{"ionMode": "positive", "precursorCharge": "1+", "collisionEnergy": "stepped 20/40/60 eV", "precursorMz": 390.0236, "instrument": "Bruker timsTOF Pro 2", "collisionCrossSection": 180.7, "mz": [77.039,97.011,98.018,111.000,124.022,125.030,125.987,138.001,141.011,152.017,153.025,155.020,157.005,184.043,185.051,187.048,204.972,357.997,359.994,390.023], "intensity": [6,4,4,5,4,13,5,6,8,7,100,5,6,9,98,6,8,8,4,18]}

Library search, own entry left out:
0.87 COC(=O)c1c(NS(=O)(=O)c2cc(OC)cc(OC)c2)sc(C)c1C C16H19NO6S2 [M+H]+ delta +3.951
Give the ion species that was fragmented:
[M+H]+
State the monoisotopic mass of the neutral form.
389.0158
Q: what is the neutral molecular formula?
C15H16ClNO5S2
Which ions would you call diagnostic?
77.039 = phenyl
What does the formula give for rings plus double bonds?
8
Canonical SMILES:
COC(=O)c1c(NS(=O)(=O)c2ccc(OC)c(Cl)c2)sc(C)c1C
Annotated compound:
methyl 2-(3-chloro-4-methoxybenzenesulfonamido)-4,5-dimethylthiophene-3-carboxylate
